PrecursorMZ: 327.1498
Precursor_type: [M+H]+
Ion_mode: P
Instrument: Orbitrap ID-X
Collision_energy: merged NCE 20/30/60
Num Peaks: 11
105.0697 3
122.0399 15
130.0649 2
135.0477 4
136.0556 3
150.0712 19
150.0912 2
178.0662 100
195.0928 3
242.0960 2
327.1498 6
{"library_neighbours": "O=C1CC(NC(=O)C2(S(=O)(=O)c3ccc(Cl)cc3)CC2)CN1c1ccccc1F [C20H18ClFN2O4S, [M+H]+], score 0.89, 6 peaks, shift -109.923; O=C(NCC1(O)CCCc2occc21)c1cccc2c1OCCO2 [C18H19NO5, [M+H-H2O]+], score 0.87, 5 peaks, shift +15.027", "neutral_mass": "326.1431", "candidate_formulas": "C19H19FN2O2 (-1.6 ppm), C11H21ClF2N6O (-2.5 ppm), C12H16F2N8O (+3.1 ppm), C14H22N4O3S (+3.9 ppm); 23 CHNOPSFCl formulas within 5 ppm", "formula": "C19H19FN2O2", "smiles": "O=C(CCc1ccccc1)NC1CC(=O)N(c2ccc(F)cc2)C1"}
